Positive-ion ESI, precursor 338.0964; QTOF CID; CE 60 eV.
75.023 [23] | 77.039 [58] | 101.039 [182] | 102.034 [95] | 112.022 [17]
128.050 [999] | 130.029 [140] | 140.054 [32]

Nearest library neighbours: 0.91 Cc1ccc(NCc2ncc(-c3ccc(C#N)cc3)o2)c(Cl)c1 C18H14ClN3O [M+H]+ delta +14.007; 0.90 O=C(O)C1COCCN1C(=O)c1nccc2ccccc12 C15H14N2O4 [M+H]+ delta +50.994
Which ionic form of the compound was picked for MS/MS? [M+H]+
Which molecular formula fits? C18H15N3O2S
Formula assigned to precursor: C18H16N3O2S+
Formula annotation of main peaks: 140.054 C7H10NS+; 128.050 C9H6N+; 102.034 C7H4N+; 77.039 C6H5+
Is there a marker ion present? 77.039 = phenyl
Detected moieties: nitrile, benzene ring, thiazole
SMILES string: c1cc(-c2cnc(Cn3c4c(sc3=O)CCCC4)o2)ccc1C#N
